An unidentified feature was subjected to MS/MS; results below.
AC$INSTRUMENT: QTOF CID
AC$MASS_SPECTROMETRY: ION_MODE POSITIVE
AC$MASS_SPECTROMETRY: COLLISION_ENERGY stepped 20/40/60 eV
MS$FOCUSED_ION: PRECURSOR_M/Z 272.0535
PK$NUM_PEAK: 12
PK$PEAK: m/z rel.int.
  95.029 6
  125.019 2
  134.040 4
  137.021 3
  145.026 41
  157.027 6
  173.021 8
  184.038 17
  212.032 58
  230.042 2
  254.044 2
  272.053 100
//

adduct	[M+H]+
formula	C12H8F3NO3
groups	carboxylic acid; benzene ring; trifluoromethyl
smiles	Cc1onc(-c2ccc(C(F)(F)F)cc2)c1C(=O)O
